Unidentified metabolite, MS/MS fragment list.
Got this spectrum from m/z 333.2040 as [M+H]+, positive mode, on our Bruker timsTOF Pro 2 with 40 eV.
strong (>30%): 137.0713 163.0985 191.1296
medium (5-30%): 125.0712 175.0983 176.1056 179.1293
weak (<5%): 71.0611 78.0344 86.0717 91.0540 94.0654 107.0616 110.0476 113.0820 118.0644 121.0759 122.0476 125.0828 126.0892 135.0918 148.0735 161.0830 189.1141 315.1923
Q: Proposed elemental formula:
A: C16H24N6O2
Q: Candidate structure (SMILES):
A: COc1cccnc1NCC1CC(c2nnc(N(C)C)[nH]2)CC1O
